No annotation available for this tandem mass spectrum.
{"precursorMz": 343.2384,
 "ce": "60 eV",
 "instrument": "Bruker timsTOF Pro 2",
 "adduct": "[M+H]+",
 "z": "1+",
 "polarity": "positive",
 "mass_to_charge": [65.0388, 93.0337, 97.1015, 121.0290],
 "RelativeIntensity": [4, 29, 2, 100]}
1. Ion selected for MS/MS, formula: C21H31N2O2+
2. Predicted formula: C21H30N2O2
3. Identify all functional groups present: amide; secondary amine; benzene ring; pyrrolidine
4. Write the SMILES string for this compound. O=C(c1ccc(OCC2CCCCC2)cc1)N1CCC2CCC(C1)N2
5. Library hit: 3-[4-(cyclohexylmethoxy)benzoyl]-3,9-diazabicyclo[4.2.1]nonane
